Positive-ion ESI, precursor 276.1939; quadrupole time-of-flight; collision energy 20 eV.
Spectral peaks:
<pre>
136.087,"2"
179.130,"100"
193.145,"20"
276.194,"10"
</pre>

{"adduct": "[M+H]+", "neutral_mass": "275.1858", "candidate_formulas": "C13H21N7 (+2.8 ppm), C17H25NO2 (-6.9 ppm), C10H25N7S (-9.4 ppm); 7 CHNOPSFCl formulas within 10 ppm", "formula": "C13H21N7", "groups": "tertiary amine, piperidine", "name": "1-[(1-ethyl-1H-1,2,4-triazol-5-yl)methyl]-2-(5-methyl-1H-1,2,4-triazol-3-yl)piperidine", "smiles": "CCn1ncnc1CN1CCCCC1c1n[nH]c(C)n1"}
